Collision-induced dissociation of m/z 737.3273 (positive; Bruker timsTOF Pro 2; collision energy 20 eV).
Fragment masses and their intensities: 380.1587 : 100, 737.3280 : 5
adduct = [2M+Na]+
formula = C19H23N3O4
